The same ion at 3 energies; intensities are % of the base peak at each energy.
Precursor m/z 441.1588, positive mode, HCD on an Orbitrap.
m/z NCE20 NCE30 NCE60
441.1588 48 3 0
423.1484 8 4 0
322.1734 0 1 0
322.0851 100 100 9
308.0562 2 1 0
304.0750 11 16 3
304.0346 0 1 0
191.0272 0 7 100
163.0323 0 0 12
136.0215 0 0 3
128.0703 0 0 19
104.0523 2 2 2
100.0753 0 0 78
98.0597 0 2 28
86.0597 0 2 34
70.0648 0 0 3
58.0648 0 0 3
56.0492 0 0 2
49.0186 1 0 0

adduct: [M+H]+
fragments: 304.0750 C14H14N3O3S+; 191.0272 C9H7N2OS+; 163.0323 C8H7N2S+; 100.0753 C5H10NO+; 98.0597 C5H8NO+; 86.0597 C4H8NO+
formula: C22H24N4O4S
smiles: COc1ccc(C)cc1NC(=O)Cn1nc(C(=O)N2CCOCC2)cc1-c1cccs1
